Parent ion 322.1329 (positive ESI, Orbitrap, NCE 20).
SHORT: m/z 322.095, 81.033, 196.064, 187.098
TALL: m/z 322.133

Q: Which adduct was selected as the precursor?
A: [M+H]+
Q: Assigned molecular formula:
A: C14H19N5O2S
Q: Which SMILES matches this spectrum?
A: Cc1nnsc1C(=O)N1CCN(Cc2c(C)noc2C)CC1
